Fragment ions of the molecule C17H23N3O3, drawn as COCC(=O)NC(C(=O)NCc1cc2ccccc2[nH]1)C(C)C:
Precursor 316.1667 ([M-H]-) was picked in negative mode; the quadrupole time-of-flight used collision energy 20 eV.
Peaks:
'145.0770': 7 C9H9N2-
'187.1083': 95 C8H15N2O3-
'244.1460': 5 C14H18N3O-
'316.1668': 100 C17H22N3O3-
